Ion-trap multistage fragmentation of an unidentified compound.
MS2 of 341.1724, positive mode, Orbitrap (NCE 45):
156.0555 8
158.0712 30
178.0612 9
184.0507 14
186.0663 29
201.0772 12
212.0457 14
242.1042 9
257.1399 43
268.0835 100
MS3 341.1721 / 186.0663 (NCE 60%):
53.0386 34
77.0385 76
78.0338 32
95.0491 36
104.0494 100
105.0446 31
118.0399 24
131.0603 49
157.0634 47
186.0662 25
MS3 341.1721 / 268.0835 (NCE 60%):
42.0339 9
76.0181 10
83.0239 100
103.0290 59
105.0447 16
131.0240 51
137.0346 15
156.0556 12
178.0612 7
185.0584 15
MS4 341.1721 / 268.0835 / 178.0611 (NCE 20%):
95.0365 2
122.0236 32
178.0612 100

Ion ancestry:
C17H21N6O2+, minus C7H13N3O gives C10H8N3O+
C17H21N6O2+, minus C4H11N gives C13H10N5O2+
{"adduct": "[M+H]+", "formula": "C17H20N6O2", "smiles": "CCCCNC(=O)c1cnn(-c2cc(-c3nc(C)no3)ccn2)c1C", "name": "N-BUTYL-5-METHYL-1-[4-(3-METHYL-1,2,4-OXADIAZOL-5-YL)PYRIDIN-2-YL]-1H-PYRAZOLE-4-CARBOXAMIDE"}
